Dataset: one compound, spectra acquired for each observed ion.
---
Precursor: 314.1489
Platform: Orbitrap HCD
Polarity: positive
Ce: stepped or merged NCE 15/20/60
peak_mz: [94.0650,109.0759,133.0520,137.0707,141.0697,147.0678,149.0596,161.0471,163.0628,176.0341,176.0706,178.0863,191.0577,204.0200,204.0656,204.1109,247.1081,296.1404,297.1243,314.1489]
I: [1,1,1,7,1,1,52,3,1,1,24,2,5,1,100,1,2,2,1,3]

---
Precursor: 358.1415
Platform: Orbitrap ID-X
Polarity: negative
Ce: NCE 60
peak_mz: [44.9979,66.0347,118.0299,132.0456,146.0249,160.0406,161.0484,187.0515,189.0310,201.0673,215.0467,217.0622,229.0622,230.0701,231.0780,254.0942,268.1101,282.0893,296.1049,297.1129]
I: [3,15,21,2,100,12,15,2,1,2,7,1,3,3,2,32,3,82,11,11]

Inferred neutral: 313.1416 from 314.1489 as [M+H]+; 313.1433 from 358.1415 as [M+HCOO]-
Neutral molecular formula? C17H19N3O3
Annotated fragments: from the [M+H]+ precursor, 204.0656 C11H10NO3+; 191.0577 C10H9NO3+; 176.0706 C10H10NO2+; 161.0471 C9H7NO2+; 137.0707 C7H9N2O+
Translate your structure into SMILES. n1(CCNC(=O)c2cc3cc(OC)c(OC)cc3[nH]2)cccc1
